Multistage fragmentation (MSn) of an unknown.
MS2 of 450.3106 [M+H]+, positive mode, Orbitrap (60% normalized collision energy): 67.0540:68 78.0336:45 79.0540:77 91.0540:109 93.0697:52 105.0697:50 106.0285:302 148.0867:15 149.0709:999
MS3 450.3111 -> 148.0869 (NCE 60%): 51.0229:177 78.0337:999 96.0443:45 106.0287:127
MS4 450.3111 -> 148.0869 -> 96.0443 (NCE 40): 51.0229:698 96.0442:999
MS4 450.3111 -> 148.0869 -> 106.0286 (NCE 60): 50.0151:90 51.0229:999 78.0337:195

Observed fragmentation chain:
C28H40N3O2+ -(C20H30O2)-> C8H10N3+
Based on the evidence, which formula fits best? C28H39N3O2. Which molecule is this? Nicodicosapent. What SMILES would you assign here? CCC=CCC=CCC=CCC=CCC=CCCCC(=O)NCCNC(=O)c1cccnc1.
